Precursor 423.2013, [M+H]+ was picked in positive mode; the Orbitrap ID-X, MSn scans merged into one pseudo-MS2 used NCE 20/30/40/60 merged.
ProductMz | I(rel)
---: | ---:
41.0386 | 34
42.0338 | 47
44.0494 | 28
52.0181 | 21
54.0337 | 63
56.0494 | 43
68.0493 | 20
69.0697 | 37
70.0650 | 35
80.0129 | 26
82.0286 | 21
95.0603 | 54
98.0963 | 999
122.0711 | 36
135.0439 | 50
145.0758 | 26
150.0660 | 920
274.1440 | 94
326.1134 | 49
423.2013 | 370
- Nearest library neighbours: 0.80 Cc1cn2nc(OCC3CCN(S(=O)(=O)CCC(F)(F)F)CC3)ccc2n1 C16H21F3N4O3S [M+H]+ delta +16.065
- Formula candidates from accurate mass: C22H29F2N2O2P (+1.3 ppm), C23H26N4O4 (-3.3 ppm), C11H32ClFN10S2 (+3.5 ppm); 66 CHNOPSFCl formulas within 5 ppm
- Predicted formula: C23H26N4O4
- Anyone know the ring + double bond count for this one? 13
- What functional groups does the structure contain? amide, benzene ring, piperidine, imidazole
- Structure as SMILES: Cc1cn2nc(OCC3CCN(C(=O)CC4COc5ccccc5O4)CC3)ccc2n1
